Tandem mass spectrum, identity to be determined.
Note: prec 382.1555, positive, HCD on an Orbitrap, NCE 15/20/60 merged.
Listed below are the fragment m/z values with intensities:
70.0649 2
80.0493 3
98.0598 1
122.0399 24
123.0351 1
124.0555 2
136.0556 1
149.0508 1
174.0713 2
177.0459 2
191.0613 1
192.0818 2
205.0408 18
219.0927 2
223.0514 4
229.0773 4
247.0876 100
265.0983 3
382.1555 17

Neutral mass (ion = [M+H]+): 382.1555 - 1.0073 = 381.1482 Da.
Of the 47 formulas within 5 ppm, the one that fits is C21H20FN3O3 (-1.7 ppm, RDBE 13).
Fragment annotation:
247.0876 C13H12FN2O2+, loss of C8H9NO
229.0773 C13H10FN2O+, loss of C8H11NO2
205.0408 C10H6FN2O2+, loss of C11H15NO
The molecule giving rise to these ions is CCCOc1cn(-c2ccc(F)cc2)nc1C(=O)Nc1cccc(C(C)=O)c1 (C21H20FN3O3).
